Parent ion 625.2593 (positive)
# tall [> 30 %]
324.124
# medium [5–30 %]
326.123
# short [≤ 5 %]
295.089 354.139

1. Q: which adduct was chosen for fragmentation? [2M+Na]+
2. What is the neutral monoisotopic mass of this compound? 301.1348
3. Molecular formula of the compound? C14H23NO4S
4. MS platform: Bruker timsTOF Pro 2
5. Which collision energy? 40 eV
6. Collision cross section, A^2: 253.7
